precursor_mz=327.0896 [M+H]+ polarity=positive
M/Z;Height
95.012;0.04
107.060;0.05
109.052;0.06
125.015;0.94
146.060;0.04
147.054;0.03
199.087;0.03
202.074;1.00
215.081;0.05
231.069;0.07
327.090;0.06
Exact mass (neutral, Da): 326.0822
Proposed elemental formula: C18H15ClN2O2
Fragment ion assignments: 231.069 C13H12ClN2+; 202.074 C11H10N2O2+; 125.015 C7H6Cl+
Motif-indicating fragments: 125.015 = chlorobenzyl
Rings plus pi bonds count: 12
Best-matching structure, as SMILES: c1cc(NC(=O)c2ccco2)ccc1NCc1ccc(Cl)cc1
MS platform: Orbitrap ID-X
CE: NCE 30%
